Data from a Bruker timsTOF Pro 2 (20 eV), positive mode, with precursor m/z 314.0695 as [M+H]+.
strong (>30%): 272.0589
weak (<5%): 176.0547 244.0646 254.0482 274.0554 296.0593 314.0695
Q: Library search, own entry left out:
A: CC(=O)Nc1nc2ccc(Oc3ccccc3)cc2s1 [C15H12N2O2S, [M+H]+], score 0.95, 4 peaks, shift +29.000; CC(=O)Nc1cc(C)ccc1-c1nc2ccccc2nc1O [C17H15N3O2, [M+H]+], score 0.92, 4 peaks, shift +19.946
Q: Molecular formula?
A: C16H12ClN3O2
Q: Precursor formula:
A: C16H13ClN3O2+
Q: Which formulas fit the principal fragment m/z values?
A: 272.0589 C14H11ClN3O+
Q: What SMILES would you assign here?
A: CC(=O)Nc1cc(Cl)ccc1-c1nc2ccccc2nc1O
